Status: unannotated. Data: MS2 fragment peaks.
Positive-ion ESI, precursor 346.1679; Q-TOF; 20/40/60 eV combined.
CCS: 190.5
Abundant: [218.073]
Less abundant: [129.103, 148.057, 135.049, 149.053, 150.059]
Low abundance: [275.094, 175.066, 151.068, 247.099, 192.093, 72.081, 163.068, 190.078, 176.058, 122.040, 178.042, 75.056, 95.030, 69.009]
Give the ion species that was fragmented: [M+H]+. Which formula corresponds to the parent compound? C17H20FN5O2. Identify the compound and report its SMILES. C1CC1CNC(=O)CNC(=O)Nc1cc(C)n(-c2cccc(F)c2)n1.
